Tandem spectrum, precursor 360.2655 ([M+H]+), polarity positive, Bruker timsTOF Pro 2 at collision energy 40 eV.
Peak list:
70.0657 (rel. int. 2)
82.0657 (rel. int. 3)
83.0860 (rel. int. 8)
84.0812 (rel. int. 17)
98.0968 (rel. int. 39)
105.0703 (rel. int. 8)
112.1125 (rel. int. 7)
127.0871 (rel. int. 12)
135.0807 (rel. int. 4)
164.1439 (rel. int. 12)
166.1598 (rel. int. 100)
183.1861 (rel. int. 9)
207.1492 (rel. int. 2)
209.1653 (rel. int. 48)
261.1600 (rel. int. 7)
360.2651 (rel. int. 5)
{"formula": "C21H33N3O2", "smiles": "COCc1cccc(CNC(=O)NC2CCN(CC3CCCC3)CC2)c1", "name": "1-[1-(cyclopentylmethyl)piperidin-4-yl]-3-{[3-(methoxymethyl)phenyl]methyl}urea"}
